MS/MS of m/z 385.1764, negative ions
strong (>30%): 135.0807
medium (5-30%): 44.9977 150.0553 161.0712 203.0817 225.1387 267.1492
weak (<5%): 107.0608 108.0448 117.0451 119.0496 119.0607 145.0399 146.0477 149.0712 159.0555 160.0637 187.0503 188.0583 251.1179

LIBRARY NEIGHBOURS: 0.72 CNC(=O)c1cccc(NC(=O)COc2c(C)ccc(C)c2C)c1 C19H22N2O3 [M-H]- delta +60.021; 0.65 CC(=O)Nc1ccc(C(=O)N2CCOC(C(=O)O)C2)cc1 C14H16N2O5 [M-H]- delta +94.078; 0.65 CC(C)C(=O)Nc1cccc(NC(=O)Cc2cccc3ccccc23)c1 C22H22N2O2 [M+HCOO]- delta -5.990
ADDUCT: [M+HCOO]-
FORMULA: C20H24N2O3
FRAGMENTS: 267.1492 C17H19N2O-, 203.0817 C11H11N2O2-, 161.0712 C9H9N2O-, 135.0807 C9H11O-, 119.0496 C8H7O-
SMILES: O(c1ccc(C(C)C)cc1)C(C)C(=O)Nc1cccc(NC(C)=O)c1
INSTRUMENT: Orbitrap ID-X
COLLISION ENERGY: 60% (normalized)
